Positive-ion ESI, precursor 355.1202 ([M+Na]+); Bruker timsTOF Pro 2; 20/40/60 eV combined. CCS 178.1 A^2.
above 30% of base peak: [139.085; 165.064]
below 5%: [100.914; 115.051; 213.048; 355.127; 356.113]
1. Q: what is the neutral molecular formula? C16H20N4O2S
2. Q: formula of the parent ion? C16H20N4NaO2S+
3. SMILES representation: CN(C)C(=O)CCNC(=O)Nc1nc(Cc2ccccc2)cs1
